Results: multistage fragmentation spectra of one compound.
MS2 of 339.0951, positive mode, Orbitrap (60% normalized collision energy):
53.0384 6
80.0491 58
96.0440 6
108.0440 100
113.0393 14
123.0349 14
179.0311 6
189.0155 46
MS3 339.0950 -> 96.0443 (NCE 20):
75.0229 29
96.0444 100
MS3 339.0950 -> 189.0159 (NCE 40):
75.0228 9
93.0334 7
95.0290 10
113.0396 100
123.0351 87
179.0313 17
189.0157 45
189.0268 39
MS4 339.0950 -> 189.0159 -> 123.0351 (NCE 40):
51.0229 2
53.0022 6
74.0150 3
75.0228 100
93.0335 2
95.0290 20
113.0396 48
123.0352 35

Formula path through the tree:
C16H14F3N2O3+ -(C11H8F3NO2)-> C5H6NO+
C16H14F3N2O3+ -(C8H10N2O)-> C8H4F3O2+
1. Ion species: [M+H]+
2. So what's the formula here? C16H13F3N2O3
3. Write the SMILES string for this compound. O=C(c1ccc(OC(F)(F)F)cc1)N1CCOc2ncccc2C1
